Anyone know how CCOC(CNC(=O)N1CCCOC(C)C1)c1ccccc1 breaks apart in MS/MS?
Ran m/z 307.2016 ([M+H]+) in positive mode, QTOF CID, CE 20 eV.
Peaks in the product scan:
84.0449 83 C4H6NO+
86.0606 21 C4H8NO+
114.0918 86 C6H12NO+
116.1073 746 C6H14NO+
142.0867 874 C7H12NO2+
261.1602 999 C15H21N2O2+
307.2026 38 C17H27N2O3+
Collision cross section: 173.9
